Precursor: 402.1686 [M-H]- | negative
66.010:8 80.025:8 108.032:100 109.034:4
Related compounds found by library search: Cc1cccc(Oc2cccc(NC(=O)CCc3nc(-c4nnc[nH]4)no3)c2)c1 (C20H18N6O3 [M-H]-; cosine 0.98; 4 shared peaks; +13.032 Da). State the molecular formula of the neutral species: C21H21N7O2. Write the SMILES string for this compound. CC(Nc1ccc(NC(=O)CCc2nc(-c3nnc[nH]3)no2)cc1)c1ccccc1. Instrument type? Bruker timsTOF Pro 2. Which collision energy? 60 eV. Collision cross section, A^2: 190.7.
